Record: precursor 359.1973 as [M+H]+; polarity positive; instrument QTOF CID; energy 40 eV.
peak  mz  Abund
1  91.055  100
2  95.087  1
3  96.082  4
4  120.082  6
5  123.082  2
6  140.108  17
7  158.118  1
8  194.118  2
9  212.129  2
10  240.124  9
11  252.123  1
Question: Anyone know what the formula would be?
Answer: C20H26N2O4
Question: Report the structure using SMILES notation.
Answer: O=C(O)CCC1CCCN(C(=O)C2CC(=O)N(Cc3ccccc3)C2)C1
Question: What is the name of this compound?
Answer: 3-[1-(1-benzyl-5-oxopyrrolidine-3-carbonyl)piperidin-3-yl]propanoic acid
